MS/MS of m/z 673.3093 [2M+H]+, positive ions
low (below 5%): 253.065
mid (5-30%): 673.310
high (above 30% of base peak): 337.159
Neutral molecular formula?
C17H24N2O3S
Instrument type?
Bruker timsTOF Pro 2
CE:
20 eV
CCS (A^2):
251.0
